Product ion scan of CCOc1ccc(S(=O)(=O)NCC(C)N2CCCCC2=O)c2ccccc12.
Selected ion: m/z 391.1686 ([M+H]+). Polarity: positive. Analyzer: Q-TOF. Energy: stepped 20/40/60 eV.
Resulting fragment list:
Tall at m/z 139.124 [C8H15N2+] / 140.109 [C8H14NO+].
Medium at m/z 219.080 / 159.045 / 143.050 [C10H7O+] / 391.170 [C20H27N2O4S+] / 171.081 [C12H11O+] / 112.113 [C7H14N+].
CCS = 194.6
